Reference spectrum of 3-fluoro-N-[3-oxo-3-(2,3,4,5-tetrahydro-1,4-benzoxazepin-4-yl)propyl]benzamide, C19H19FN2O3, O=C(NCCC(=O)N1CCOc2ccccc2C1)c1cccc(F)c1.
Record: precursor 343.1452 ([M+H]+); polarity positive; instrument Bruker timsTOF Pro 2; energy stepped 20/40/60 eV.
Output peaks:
strong (>30%): 123.025 [C7H4FO+] 150.092 194.062 [C10H9FNO2+]
medium (5-30%): 95.030 [C6H4F+] 98.061 [C5H8NO+] 133.066 140.051 [C7H7FNO+] 152.052 [C8H7FNO+] 204.102 [C12H14NO2+] 343.146 [C19H20FN2O3+]
weak (<5%): 75.023 [C6H3+] 105.071 237.104 [C12H14FN2O2+]
Ion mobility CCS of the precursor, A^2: 182.2
